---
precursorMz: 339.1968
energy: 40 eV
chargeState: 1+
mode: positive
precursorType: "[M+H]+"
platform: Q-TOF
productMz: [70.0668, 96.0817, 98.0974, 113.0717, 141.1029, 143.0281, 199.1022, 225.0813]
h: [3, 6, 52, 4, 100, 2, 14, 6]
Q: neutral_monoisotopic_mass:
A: 338.1889
Q: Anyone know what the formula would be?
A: C15H26N6OS
Q: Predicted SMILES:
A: CCc1nsc(N2CCN(C(=O)NC3CCN(C)CC3)CC2)n1
